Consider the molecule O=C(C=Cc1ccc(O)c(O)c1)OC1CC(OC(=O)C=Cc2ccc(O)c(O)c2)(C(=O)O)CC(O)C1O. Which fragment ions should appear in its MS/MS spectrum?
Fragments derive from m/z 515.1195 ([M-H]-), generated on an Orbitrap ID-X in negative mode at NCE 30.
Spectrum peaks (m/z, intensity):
m/z	135.045	161.024	173.045	179.035	191.056	335.075	353.086
relative abundance	7	7	7	100	97	9	85
label	C8H7O2-	C9H5O3-	C7H9O5-	C9H7O4-	C7H11O6-	-	C16H17O9-
